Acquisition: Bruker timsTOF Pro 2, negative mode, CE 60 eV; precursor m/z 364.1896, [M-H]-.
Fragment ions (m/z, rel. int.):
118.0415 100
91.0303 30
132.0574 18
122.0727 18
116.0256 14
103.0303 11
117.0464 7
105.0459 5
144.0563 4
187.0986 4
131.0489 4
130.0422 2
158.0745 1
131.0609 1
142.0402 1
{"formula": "C19H23N7O", "smiles": "CCn1nc(NC(=O)N2CCN(c3ccc(C#N)cn3)CC2)cc1C1CC1", "name": "4-(5-cyanopyridin-2-yl)-N-(5-cyclopropyl-1-ethyl-1H-pyrazol-3-yl)piperazine-1-carboxamide"}
